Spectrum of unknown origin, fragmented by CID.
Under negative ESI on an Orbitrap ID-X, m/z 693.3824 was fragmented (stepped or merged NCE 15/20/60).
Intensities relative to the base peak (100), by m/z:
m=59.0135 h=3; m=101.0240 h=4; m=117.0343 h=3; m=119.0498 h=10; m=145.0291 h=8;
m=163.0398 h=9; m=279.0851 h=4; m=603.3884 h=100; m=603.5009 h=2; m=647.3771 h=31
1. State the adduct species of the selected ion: [M+HCOO]-
2. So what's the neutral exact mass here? 648.3873
3. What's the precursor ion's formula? C37H57O12-
4. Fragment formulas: 647.3771 C36H55O10-, 603.3884 C35H55O8-, 163.0398 C9H7O3-, 145.0291 C9H5O2-, 119.0498 C8H7O-, 117.0343 C8H5O-, 101.0240 C4H5O3-
5. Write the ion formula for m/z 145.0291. C9H5O2-
6. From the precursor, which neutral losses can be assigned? CH2O2 (formic acid from the adduct) to 647.3771
7. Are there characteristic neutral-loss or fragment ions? 59.0135 = acetate or sugar cross-ring ion
8. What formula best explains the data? C36H56O10
9. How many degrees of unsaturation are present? 9
10. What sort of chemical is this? Prenol lipids / Terpene glycosides
11. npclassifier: Terpenoids > Triterpenoids > Ursane and Taraxastane triterpenoids
12. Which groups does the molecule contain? carboxylic acid; alcohol; glycoside
13. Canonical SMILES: CC1CCC2(C(=O)O)CCC3(C(=O)O)C(=CCC4C5(C)CCC(OC6OC(CO)C(O)C(O)C6O)C(C)(C)C5CCC43C)C2C1C
14. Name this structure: Quinovic acid 3-O-beta-D-glucoside
15. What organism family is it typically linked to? Rubiaceae
